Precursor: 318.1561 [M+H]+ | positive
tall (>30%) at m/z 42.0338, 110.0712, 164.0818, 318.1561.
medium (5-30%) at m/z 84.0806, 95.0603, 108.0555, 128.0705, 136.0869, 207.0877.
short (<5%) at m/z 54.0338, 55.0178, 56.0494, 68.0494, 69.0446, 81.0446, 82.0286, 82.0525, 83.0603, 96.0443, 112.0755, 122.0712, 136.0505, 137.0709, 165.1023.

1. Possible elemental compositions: C15H19N5O3 (+0.1 ppm), C15H27NO2S2 (+1.6 ppm), C14H23NO7 (+4.3 ppm); 16 CHNOPSFCl formulas within 5 ppm
2. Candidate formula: C15H19N5O3
3. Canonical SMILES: C1CCN2C(=O)N(C3CCN(c4cnn(C)c4)C3=O)C(=O)C2C1
4. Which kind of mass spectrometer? Orbitrap ID-X, MSn scans merged into one pseudo-MS2
5. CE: stepped or merged NCE 20/40/45/60
